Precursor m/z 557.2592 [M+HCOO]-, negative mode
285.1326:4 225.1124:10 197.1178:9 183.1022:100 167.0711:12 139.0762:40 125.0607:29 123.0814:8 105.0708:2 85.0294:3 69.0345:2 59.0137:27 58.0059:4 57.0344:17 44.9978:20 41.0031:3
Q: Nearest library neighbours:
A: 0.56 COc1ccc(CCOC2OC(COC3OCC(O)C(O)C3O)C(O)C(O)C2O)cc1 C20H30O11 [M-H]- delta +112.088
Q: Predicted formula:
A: C26H40O10
Q: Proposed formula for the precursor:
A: C27H41O12-
Q: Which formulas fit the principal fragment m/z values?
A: 225.1124 C12H17O4-; 183.1022 C10H15O3-; 167.0711 C9H11O3-; 139.0762 C8H11O2-; 125.0607 C7H9O2-; 59.0137 C2H3O2-; 57.0344 C3H5O-; 44.9978 CHO2-
Q: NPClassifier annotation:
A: Terpenoids; Sesquiterpenoids; Germacrane sesquiterpenoids
Q: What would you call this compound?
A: Cuniloside B
Q: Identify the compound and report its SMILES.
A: OC(C)(C)C1CC=C(C(=O)OC2OC(COC(=O)C3=CCC(C(C)(C)O)CC3)C(O)C(O)C2O)CC1
Q: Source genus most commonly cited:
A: Eucalyptus
Q: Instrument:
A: Orbitrap ID-X, MSn scans merged into one pseudo-MS2
Q: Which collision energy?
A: NCE 20/30/40/60 merged
